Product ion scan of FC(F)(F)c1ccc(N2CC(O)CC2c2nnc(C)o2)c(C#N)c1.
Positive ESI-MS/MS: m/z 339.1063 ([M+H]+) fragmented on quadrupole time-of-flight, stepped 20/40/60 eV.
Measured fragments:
high (>30%): 255.075 [C12H10F3N2O+] / 237.064 [C12H8F3N2+]. mid (5-30%): 199.049 [C9H6F3N2+] / 227.080 [C11H10F3N2+] / 168.069 / 217.059. low (<5%): 197.033 [C9H4F3N2+].
